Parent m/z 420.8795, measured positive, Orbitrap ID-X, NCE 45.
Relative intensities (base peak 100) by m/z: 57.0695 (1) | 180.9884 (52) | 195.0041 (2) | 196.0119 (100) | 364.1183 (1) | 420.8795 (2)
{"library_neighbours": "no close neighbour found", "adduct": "[M+H]+", "formula": "C12H9BrN2O2S4", "precursor_ion": "C12H10BrN2O2S4+", "fragments": "196.0119 C8H8N2S2+, 180.9884 C7H5N2S2+", "name": "Cyto6H6", "smiles": "CSc1nc2ccc(NS(=O)(=O)c3ccc(Br)s3)cc2s1"}
